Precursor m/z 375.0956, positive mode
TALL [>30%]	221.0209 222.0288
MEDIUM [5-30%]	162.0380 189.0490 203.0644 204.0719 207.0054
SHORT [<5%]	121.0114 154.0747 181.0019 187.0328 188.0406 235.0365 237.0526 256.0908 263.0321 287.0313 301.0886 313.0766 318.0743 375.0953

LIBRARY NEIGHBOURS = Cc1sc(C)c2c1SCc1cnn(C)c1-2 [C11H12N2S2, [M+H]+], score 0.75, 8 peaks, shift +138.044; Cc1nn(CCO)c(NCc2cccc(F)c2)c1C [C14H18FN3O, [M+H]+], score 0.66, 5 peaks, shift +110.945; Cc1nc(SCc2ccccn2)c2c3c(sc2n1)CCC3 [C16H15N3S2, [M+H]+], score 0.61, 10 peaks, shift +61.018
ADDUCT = [M+H]+
CANDIDATE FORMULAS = C17H18N4O2S2 (+3.2 ppm), C13H24ClO8P (-3.8 ppm), C14H20Cl2N6S (+9.6 ppm); 156 CHNOPSFCl formulas within 10 ppm
FORMULA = C17H18N4O2S2
FRAGMENTS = 221.0209 C10H9N2S2+; 207.0054 C9H7N2S2+; 189.0490 C10H9N2S+
SMILES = Cc1nc(SCc2cc(=O)n(C)c(=O)n2C)c2c3c(sc2n1)CCC3
INSTRUMENT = Bruker timsTOF Pro 2
COLLISION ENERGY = 40 eV
CCS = 183.2
